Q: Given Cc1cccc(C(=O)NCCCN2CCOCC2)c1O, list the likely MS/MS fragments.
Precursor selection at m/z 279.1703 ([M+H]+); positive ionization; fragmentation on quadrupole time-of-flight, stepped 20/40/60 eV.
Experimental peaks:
135.045 -> 100 (C8H7O2+),
192.103 -> 50 (C11H14NO2+),
279.171 -> 42 (C15H23N2O3+),
77.039 -> 15 (C6H5+),
79.055 -> 9 (C6H7+),
107.050 -> 7 (C7H7O+),
128.108 -> 6 (C7H14NO+),
145.135 -> 5 (C7H17N2O+)
CCS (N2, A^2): 164.6
